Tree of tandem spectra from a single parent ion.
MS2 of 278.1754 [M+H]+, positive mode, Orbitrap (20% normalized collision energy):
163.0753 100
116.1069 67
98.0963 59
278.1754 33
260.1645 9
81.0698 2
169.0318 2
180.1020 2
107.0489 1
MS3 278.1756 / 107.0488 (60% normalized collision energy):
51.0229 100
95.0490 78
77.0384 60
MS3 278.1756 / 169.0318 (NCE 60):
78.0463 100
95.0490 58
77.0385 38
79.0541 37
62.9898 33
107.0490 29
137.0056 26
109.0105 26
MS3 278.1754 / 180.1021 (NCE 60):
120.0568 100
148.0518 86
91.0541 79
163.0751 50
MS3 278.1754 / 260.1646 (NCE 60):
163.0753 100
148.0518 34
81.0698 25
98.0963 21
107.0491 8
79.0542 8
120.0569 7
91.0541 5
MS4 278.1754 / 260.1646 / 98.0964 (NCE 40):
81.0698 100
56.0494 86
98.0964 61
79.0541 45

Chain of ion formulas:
C16H24NO3+, minus C9H17NO2 gives C7H7O+
C16H24NO3+, minus C6H10O gives C10H14NO2+
C16H24NO3+, minus H2O gives C16H22NO2+, minus C10H10O2 gives C6H12N+
1. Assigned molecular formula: C16H23NO3
2. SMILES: CC(C)c1ccc(C(=O)NC2CCCCC2O)c(O)c1
